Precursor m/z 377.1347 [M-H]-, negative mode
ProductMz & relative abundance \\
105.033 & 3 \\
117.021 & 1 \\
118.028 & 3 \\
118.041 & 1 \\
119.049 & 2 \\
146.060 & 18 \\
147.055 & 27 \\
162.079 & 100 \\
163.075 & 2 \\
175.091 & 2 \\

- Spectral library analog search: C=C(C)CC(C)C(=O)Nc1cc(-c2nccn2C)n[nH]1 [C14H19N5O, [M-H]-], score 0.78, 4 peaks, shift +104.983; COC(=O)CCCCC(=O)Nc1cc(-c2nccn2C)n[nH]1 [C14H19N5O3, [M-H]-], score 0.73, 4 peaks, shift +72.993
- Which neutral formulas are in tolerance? C17H17F3N6O (+1.0 ppm), C10H25F2N6O3PS (+1.4 ppm), C17H25F3N2S2 (+2.3 ppm), C18H28ClFO3S (-3.2 ppm); 124 CHNOPSFCl formulas within 10 ppm
- Anyone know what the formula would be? C17H17F3N6O
- What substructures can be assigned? amide; benzene ring; imidazole; pyrimidine; trifluoromethyl
- Structural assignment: CC(C(=O)Nc1ccccc1C(F)(F)F)n1cnc2c(N(C)C)ncnc21
- Which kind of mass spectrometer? Bruker timsTOF Pro 2
- Collision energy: 60 eV
- Collision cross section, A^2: 186.3
